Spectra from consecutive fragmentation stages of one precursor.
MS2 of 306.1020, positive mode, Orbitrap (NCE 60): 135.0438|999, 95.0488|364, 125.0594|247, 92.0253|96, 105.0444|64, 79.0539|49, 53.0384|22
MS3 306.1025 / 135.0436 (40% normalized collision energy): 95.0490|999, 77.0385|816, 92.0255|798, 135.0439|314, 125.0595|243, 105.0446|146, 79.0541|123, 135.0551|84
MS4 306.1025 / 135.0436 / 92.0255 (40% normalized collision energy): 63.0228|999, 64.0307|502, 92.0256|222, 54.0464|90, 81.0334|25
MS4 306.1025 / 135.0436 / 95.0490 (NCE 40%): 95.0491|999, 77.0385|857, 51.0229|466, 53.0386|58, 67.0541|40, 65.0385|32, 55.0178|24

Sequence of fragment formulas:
C13H16N5O2S+, minus C5H9N5S gives C8H7O2+, minus C2H3O gives C6H4O+
C13H16N5O2S+, minus C5H9N5S gives C8H7O2+, minus C2O gives C6H7O+
PRECURSOR_TYPE:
[M+H]+
Based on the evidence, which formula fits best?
C13H15N5O2S
What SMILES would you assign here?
n1n[nH]nc1C1CSCCN1C(=O)c1ccc(OC)cc1
